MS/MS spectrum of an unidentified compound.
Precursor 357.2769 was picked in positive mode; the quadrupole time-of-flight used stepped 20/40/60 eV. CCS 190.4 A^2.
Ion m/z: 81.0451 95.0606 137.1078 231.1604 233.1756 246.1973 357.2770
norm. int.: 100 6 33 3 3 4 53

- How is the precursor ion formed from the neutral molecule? [M+H]+
- Identify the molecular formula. C20H32N6
- SMILES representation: Cn1ccnc1CN(Cc1cnn(C(C)(C)C)c1)C1CC12CCNCC2
